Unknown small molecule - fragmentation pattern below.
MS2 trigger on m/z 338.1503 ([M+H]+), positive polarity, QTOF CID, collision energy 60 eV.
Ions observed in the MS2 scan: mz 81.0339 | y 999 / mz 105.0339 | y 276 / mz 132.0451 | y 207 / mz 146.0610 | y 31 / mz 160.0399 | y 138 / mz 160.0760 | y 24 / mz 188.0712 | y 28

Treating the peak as [M+H]+ leaves a neutral of 338.1503 - 1.0073 = 337.1430 Da.
Formula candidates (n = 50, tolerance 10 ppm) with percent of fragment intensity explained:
C12H19N9OS -0.9 ppm, 100%
C19H19N3O3 +1.1 ppm, 100%
C16H20FN3O4 -2.3 ppm, 100%
C14H20ClN7O +3.7 ppm, 100%
C17H24NO4P -3.8 ppm, 100%
Tie-break: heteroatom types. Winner C19H19N3O3 (+1.1 ppm, RDBE 12); runner-up C12H19N9OS needs more element kinds.
Fragment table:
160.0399 C9H6NO2+, loss of C10H14N2O
146.0610 C9H8NO+, loss of C10H12N2O2
132.0451 C8H6NO+, loss of C11H14N2O2
105.0339 C7H5O+, loss of C12H15N3O2
81.0339 C5H5O+, loss of C14H15N3O2
Parts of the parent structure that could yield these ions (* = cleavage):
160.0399 *Oc1ccc2cc(C(*)=O)[nH]c2c1
146.0610 *COc1ccc2cc(*)[nH]c2c1
132.0451 *Oc1ccc2cc(*)[nH]c2c1
81.0339 *Cc1ccco1
The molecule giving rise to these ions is CCOc1ccc2cc(C(=O)N(CCC#N)Cc3ccco3)[nH]c2c1 (C19H19N3O3).
